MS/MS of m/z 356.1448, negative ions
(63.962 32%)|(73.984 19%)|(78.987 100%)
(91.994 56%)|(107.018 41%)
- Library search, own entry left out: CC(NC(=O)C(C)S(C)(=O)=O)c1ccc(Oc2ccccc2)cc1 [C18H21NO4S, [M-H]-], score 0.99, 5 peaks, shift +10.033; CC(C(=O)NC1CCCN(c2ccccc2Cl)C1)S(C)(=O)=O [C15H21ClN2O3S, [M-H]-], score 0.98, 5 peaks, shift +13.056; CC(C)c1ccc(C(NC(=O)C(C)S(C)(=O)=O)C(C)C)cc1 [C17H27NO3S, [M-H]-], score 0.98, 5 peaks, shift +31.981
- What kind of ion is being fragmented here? [M-H]-
- Formulas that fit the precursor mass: C16H24FN3O3S (-0.5 ppm), C15H29ClFNO3S (-5.6 ppm), C16H19N7O3 (-8.0 ppm); 65 CHNOPSFCl formulas within 10 ppm
- Molecular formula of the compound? C16H24FN3O3S
- Annotate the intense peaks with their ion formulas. 107.018 C3H7O2S-, 78.987 CH3O2S-, 63.962 O2S-
- Which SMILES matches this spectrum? CC(C(=O)NCCN1CCN(c2ccc(F)cc2)CC1)S(C)(=O)=O
- Which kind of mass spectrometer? Bruker timsTOF Pro 2
- Energy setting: 60 eV
- CCS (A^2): 189.0
